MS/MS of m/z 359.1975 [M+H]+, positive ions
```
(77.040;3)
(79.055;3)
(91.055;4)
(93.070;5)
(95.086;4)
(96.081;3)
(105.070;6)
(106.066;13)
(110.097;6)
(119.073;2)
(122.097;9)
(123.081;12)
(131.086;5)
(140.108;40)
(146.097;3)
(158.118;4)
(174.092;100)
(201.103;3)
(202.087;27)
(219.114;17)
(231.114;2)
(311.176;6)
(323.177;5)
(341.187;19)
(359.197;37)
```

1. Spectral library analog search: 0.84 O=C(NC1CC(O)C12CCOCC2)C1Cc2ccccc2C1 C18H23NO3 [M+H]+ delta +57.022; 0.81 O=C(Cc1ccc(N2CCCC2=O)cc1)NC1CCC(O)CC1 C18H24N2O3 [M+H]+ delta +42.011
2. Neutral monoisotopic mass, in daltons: 358.1893
3. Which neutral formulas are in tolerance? C20H26N2O4 (+2.7 ppm), C15H24F2N6O2 (-7.4 ppm), C10H30N8O2S2 (-8.6 ppm); 54 CHNOPSFCl formulas within 10 ppm
4. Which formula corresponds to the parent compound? C20H26N2O4
5. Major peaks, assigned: 202.087 C12H12NO2+, 174.092 C11H12NO+, 140.108 C8H14NO+
6. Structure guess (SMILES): O=C(Cc1ccc(N2CCCC2=O)cc1)NC1CC(O)C12CCOCC2
7. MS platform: Bruker timsTOF Pro 2
8. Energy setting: 20/40/60 eV combined
9. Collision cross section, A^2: 180.0
